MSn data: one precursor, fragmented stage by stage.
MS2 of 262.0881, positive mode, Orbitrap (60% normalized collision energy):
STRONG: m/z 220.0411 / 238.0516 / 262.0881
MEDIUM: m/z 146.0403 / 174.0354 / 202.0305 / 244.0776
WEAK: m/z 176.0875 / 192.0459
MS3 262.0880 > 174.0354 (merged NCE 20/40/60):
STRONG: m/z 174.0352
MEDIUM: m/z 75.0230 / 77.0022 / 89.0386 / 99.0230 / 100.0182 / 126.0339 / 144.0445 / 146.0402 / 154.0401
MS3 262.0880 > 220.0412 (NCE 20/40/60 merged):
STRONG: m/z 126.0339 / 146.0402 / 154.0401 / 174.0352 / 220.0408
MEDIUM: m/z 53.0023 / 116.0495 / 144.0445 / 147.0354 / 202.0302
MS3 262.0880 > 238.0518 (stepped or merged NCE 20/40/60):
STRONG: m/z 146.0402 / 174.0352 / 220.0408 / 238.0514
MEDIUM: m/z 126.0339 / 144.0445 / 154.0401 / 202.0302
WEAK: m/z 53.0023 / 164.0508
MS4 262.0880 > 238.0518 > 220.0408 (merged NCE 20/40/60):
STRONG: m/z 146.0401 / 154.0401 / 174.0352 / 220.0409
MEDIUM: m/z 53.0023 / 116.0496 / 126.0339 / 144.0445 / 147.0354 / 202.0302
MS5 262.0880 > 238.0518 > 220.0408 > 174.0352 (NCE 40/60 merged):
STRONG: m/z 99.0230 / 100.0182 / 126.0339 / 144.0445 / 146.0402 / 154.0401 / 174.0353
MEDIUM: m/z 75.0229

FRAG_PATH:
C14H13FNO3+ -(C4H8O2)-> C10H5FNO+
C14H13FNO3+ -(C3H6)-> C11H7FNO3+
C14H13FNO3+ -(FH5)-> C14H8NO3+ -(H2O)-> C14H6NO2+ -(CH2O2)-> C13H4N+
- What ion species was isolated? [M+H]+
- Which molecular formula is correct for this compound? C14H12FNO3
- Give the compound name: flumequine
- Inferred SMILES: CC1CCc2cc(F)cc3c(=O)c(C(=O)O)cn1c23
